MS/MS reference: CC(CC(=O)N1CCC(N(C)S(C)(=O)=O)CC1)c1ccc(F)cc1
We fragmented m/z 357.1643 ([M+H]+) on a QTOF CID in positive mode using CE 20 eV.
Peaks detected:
Strong [over 30%]: 84.081 [C5H10N+], 193.101, 248.145 [C15H19FNO+], 357.165 [C17H26FN2O3S+]. Medium [5 to 30%]: 123.061 [C8H8F+]. Weak [up to 5%]: 195.097.
